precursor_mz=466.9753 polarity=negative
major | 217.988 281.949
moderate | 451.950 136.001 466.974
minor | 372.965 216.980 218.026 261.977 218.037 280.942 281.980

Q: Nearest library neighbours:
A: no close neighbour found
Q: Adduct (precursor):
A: [M-H]-
Q: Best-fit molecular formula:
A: C16H12ClF3N2O5S2
Q: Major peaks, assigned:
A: 451.950 C15H8ClF3N2O5S2-
Q: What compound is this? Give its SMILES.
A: COc1cc(Cl)c(NS(=O)(=O)c2cc(-c3cc(C(F)(F)F)on3)cs2)c(OC)c1
Q: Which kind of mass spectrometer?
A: Orbitrap ID-X
Q: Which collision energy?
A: NCE 30%
